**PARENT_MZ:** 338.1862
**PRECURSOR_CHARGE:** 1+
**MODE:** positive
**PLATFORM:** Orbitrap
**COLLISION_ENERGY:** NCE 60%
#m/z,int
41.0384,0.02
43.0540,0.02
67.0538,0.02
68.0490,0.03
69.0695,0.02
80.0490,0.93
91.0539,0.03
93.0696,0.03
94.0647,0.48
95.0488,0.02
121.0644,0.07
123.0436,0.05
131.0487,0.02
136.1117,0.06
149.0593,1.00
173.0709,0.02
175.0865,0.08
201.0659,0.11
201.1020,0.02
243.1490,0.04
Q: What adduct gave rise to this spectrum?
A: [M+H]+
Q: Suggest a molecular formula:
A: C20H23N3O2
Q: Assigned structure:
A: Cc1cc(=O)[nH]c2cc(NC(=O)C(CC(C)C)n3cccc3)ccc12
